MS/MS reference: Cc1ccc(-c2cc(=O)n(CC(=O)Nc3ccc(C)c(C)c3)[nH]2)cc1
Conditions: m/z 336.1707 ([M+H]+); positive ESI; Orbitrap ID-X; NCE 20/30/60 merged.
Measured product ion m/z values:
| m/z (Th) | Abund | label |
| ----- | ----- | ----- |
| 187.087 | 1000 | C11H11N2O+ |
| 215.082 | 755 | C12H11N2O2+ |
| 159.092 | 164 | C10H11N2+ |
| 117.070 | 150 |  |
| 160.076 | 132 | C10H10NO+ |
| 143.049 | 119 | C10H7O+ |
| 118.065 | 117 | C8H8N+ |
| 336.170 | 106 | C20H22N3O2+ |
